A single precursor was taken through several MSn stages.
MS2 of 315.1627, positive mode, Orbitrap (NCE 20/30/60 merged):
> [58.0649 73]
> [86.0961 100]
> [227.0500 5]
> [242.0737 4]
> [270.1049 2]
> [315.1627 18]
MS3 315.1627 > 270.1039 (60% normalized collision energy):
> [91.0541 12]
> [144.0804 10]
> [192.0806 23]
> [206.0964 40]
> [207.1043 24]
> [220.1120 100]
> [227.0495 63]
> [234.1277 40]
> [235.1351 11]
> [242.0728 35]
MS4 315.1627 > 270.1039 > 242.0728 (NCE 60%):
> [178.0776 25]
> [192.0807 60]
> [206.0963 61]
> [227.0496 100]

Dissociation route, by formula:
C19H24ClN2+ -(C2H7N)-> C17H17ClN+ -(C2H4)-> C15H13ClN+
1. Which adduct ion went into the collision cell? [M+H]+
2. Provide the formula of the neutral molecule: C19H23ClN2
3. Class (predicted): Benzazepines / Dibenzazepines
4. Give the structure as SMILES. CN(C)CCCN1c2ccccc2CCc2ccc(Cl)cc21
5. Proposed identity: clomipramine
